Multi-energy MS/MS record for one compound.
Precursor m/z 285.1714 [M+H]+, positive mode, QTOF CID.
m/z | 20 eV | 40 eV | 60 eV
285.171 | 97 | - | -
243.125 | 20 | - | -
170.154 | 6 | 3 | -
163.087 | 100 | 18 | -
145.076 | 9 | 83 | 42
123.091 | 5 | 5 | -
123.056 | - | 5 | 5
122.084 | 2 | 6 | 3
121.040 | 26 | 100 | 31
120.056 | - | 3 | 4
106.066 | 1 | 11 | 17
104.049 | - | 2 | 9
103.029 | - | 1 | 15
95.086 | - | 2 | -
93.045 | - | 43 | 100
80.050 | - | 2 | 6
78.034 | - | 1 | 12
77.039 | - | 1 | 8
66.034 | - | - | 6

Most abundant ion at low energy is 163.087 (C9H11N2O+); at high energy it is 93.045 (C5H5N2+).
Which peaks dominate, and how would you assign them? 243.125 C13H15N4O+, 163.087 C9H11N2O+, 145.076 C9H9N2+, 121.040 C6H5N2O+, 106.066 C7H8N+, 103.029 C6H3N2+, 93.045 C5H5N2+, 78.034 C5H4N+
Q: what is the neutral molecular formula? C16H20N4O
Please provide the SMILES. c1cnccc1C(C)NC(=O)c1cccnc1NC(C)C
